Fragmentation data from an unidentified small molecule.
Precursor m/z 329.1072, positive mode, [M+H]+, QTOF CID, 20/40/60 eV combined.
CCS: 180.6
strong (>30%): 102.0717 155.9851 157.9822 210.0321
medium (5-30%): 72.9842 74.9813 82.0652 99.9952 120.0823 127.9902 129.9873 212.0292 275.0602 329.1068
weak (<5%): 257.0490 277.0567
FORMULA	C15H18ClFN2O3
SMILES	O=C(c1cnc(OCC2CC2)c(Cl)c1)N1CC(F)CC1CO
NAME	[(2S,4S)-1-[5-chloro-6-(cyclopropylmethoxy)pyridine-3-carbonyl]-4-fluoropyrrolidin-2-yl]methanol
